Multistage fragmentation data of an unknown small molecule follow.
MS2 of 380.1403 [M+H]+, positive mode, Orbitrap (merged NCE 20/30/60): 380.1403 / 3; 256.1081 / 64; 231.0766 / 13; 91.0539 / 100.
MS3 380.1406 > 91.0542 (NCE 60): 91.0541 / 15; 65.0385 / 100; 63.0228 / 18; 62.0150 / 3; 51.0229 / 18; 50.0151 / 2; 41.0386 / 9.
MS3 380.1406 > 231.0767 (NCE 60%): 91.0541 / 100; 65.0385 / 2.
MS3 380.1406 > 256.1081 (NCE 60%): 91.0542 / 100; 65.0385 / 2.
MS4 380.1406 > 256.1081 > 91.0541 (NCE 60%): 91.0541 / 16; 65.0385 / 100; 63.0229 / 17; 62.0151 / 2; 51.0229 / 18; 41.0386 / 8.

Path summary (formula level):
C21H19FN3O3+ -(C14H12FN3O3)-> C7H7+
C21H19FN3O3+ -(C7H5FO)-> C14H14N3O2+ -(C7H7N3O2)-> C7H7+
Elemental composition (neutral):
C21H18FN3O3
Molecular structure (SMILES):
O=C(c1cnc(OCc2ccccc2)cn1)N1CCOc2cccc(F)c2C1
